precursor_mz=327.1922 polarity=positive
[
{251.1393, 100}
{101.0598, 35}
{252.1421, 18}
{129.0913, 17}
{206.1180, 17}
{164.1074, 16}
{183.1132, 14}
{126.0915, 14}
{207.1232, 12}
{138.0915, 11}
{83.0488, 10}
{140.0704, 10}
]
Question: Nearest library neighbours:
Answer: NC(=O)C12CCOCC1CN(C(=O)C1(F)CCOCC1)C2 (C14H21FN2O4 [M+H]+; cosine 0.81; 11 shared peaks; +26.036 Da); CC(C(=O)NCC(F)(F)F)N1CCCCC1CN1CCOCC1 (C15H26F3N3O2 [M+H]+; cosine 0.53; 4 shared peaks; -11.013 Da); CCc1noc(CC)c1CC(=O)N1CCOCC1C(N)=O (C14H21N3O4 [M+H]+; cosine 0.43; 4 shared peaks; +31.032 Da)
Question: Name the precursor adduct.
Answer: [M+H]+
Question: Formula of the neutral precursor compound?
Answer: C16H26N2O5
Question: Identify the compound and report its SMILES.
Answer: CCOC1(C(=O)N2CC3COCCC3(C(N)=O)C2)CCOCC1
Question: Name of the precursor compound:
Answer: (3aR,7aR)-2-(4-ethoxyoxane-4-carbonyl)-octahydropyrano[3,4-c]pyrrole-7a-carboxamide
Question: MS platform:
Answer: Bruker timsTOF Pro 2
Question: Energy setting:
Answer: 40 eV
Question: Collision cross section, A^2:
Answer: 171.3
